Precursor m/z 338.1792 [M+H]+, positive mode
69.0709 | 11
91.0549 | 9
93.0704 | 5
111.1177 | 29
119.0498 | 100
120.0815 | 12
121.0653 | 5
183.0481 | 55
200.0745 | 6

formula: C18H27NO3S
smiles: CCC1CCC(C(=O)NCc2ccccc2CS(C)(=O)=O)CC1
instrument: Bruker timsTOF Pro 2
collision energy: 40 eV
ccs: 183.2
